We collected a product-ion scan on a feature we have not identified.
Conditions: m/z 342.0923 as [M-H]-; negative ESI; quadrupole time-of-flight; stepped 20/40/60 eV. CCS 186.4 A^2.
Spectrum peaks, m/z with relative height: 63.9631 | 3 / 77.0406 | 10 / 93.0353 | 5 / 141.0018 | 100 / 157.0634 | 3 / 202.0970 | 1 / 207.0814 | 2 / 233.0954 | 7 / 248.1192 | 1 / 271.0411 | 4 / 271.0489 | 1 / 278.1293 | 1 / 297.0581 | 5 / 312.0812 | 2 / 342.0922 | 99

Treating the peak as [M-H]- leaves a neutral of 342.0923 + 1.0073 = 343.0996 Da.
For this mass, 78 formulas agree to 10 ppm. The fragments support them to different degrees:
C17H17N3O3S +1.5 ppm, 99%
C14H18FN3O4S -1.8 ppm, 97%
C9H21N5O5S2 +3.4 ppm, 99%
C13H21F3NO2PS +3.8 ppm, 97%
C12H17F4N3O2S +5.3 ppm, 99%
Candidates C17H17N3O3S and C9H21N5O5S2 share identical fragment coverage; final call C17H17N3O3S (+1.5 ppm, RDBE 11).
Assign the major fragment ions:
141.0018 C6H5O2S-, loss of C11H11N3O
77.0406 C6H5-, loss of C11H11N3O3S
Putative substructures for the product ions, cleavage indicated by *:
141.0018 *S(=O)(=O)c1ccccc1
77.0406 *c1ccccc1
The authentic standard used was N-[2-(oxolan-2-yl)-1H-1,3-benzodiazol-5-yl]benzenesulfonamide, C17H17N3O3S, SMILES c1ccccc1S(=O)(=O)Nc1ccc2[nH]c(C3CCCO3)nc2c1.
